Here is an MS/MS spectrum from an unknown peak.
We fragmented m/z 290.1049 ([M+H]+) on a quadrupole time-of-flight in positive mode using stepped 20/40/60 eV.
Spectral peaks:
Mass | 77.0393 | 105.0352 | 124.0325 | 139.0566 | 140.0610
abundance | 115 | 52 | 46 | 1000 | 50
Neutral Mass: 289.0975
Precursor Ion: C13H13FN5O2+
Fragments: 139.0566 C8H8FO+
Formula: C13H12FN5O2
Rdbe: 10
Groups: methoxy; benzene ring; pyrazole; aryl fluoride
Smiles: COc1ccc(Cn2nnc3c(cnn3C)c2=O)cc1F
